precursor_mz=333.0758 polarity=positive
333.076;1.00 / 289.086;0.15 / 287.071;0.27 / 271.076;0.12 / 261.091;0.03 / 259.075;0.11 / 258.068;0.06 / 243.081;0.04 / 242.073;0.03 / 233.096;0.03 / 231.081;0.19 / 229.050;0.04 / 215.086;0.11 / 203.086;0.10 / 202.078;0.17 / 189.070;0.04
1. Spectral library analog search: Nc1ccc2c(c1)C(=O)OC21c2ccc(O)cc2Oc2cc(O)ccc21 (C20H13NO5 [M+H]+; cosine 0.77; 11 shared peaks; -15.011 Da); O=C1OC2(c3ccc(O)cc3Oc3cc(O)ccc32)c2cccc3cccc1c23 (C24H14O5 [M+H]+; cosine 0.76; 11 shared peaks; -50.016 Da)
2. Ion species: [M+H]+
3. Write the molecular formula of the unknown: C20H12O5
4. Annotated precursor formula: C20H13O5+
5. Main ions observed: 289.086 C19H13O3+, 287.071 C19H11O3+, 271.076 C19H11O2+, 261.091 C18H13O2+, 259.075 C18H11O2+, 258.068 C18H10O2+, 243.081 C18H11O+, 229.050 C13H9O4+
6. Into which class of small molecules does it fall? Benzopyrans / 1-benzopyrans
7. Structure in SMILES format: O=C1OC2(c3ccc(O)cc3Oc3cc(O)ccc32)c2ccccc21
8. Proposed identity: fluorescein
9. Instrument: Orbitrap ID-X
10. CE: stepped or merged NCE 20/60/75
